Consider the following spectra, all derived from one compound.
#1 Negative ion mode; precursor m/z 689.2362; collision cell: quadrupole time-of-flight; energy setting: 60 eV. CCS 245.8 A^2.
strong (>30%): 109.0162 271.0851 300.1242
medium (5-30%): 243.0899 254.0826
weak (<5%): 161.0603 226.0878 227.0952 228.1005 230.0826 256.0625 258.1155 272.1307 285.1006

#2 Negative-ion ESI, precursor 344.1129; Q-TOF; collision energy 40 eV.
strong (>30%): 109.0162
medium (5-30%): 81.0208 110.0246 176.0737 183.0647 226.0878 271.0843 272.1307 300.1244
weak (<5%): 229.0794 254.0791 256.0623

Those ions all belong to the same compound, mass 345.1217 from 689.2362 as [2M-H]-, 345.1202 from 344.1129 as [M-H]-.
Q: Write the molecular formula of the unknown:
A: C18H19NO6
Q: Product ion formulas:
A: from the [2M-H]- precursor, 300.1242 C17H18NO4-, 256.0625 C14H10NO4-, 254.0826 C15H12NO3-, 226.0878 C14H12NO2-
Q: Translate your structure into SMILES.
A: CCOc1cc2c(cc1CNC(=O)c1ccc(C(=O)O)o1)OC(C)C2
